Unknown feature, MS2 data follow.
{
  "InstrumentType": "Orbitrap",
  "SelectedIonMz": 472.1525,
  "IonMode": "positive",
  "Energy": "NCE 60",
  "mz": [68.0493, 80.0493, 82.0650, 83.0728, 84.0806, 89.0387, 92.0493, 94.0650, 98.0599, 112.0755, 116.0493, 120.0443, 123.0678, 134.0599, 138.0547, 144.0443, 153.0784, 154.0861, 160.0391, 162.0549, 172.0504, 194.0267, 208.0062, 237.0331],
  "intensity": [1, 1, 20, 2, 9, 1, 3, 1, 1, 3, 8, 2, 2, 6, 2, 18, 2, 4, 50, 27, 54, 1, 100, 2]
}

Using [M+H]+, the arithmetic 472.1525 - 1.0073 gives 471.1452 Da for M.
formula_candidates=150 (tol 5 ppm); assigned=C23H25N3O6S; error=-2.5 ppm; rdbe=13
Interpreting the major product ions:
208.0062 C9H6NO3S+, loss of C14H20N2O3
162.0549 C9H8NO2+, loss of C14H18N2O4S
160.0391 C9H6NO2+, loss of C14H20N2O4S
154.0861 C8H12NO2+, loss of C15H14N2O4S
144.0443 C9H6NO+, loss of C14H20N2O5S
134.0599 C8H8NO+, loss of C15H18N2O5S
116.0493 C8H6N+, loss of C15H20N2O6S
84.0806 C5H10N+, loss of C18H16N2O6S; tetrahydropyridinium (piperidine type)
82.0650 C5H8N+, loss of C18H18N2O6S
Portions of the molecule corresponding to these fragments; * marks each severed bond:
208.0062 *S(=O)(=O)c1ccc2[nH]c(=O)ccc2c1
154.0861 *Nc1ccc(OC)cc1OC
144.0443 *c1ccc2[nH]c(=O)ccc2c1
84.0806 *C1CCN(*)CC1
Pretty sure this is COc1ccc(NC(=O)C2CCN(S(=O)(=O)c3ccc4[nH]c(=O)ccc4c3)CC2)c(OC)c1 - formula checks out as C23H25N3O6S.
